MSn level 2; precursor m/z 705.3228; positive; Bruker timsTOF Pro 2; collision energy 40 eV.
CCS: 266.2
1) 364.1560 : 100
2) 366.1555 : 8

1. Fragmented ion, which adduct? [2M+Na]+
2. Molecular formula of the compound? C17H27NO4S
3. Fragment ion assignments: 364.1560 C17H27NNaO4S+
